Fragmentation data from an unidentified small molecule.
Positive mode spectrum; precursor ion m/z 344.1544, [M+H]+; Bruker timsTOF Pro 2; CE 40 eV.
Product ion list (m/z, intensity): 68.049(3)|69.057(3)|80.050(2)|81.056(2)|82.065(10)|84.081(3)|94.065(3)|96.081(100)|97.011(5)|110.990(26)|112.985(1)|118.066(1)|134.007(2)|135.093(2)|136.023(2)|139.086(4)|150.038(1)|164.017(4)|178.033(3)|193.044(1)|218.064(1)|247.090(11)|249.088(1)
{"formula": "C17H21N5OS", "smiles": "C1(Cn2nc(C)nc2C)CCCN1Cc1cc(-c2cccs2)on1"}
